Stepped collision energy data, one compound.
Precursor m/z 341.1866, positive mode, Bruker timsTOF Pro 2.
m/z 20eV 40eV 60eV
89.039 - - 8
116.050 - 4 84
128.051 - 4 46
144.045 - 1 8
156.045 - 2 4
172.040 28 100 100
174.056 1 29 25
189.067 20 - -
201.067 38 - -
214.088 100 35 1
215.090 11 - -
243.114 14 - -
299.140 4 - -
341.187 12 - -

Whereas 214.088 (C13H12NO2+) is the most intense fragment under gentle conditions, 172.040 (C10H6NO2+) prevails under harsh ones.
{"adduct": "[M+H]+", "fragments": "243.114 C14H15N2O2+; 214.088 C13H12NO2+; 201.067 C11H9N2O2+; 174.056 C10H8NO2+; 172.040 C10H6NO2+; 128.051 C9H6N+; 116.050 C8H6N+", "formula": "C20H24N2O3", "smiles": "CCCOc1nc2ccccc2cc1C(=O)N1CCC12CCOCC2"}
